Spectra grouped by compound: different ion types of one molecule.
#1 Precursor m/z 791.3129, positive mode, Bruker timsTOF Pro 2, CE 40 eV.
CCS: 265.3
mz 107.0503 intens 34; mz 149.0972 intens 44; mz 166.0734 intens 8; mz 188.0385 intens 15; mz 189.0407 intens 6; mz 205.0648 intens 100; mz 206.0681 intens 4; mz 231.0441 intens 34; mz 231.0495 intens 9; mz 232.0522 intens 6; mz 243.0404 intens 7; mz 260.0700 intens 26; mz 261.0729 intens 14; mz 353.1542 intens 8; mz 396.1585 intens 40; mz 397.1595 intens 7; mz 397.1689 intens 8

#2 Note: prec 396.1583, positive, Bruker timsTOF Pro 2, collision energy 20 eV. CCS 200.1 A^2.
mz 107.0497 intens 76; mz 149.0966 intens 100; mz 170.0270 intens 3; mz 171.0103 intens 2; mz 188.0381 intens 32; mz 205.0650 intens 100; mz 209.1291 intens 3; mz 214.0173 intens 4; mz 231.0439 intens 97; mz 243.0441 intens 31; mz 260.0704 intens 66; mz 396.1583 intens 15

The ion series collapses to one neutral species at 395.1528 from 791.3129 as [2M+H]+; 395.1510 from 396.1583 as [M+H]+.
- Which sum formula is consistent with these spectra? C18H25N3O5S
- Label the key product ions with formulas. from the [M+H]+ precursor, 214.0173 C8H8NO4S+; 188.0381 C7H10NO3S+; 170.0270 C7H8NO2S+; 149.0966 C10H13O+; 107.0497 C7H7O+
- In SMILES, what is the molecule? CC(C)Oc1ccc(CNC(=O)N2CC3(C2)C(C(N)=O)CCS3(=O)=O)cc1
